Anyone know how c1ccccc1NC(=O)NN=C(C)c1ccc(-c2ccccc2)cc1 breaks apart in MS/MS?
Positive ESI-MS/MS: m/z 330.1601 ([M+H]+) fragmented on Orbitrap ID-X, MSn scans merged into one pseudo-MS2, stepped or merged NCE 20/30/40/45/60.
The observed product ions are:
- dominant: 152.0619 / 180.0807 / 194.0963 / 237.1021 / 330.1597
- intermediate: 51.0229 / 94.0649 / 95.0491 / 133.0632 / 153.0697 / 167.0855 / 195.1041
